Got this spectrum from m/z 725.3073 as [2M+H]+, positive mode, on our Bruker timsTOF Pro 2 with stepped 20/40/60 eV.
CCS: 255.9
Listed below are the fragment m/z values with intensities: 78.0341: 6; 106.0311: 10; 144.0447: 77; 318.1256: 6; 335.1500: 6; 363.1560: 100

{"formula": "C19H18N6O2", "fragments": "363.1560 C19H19N6O2+, 144.0447 C9H6NO+, 78.0341 C5H4N+", "groups": "amide; benzene ring; pyridine; pyrrolidine", "smiles": "O=C(NC1CCN(C(=O)c2ccccn2)C1)c1cccc(-n2ccnn2)c1"}
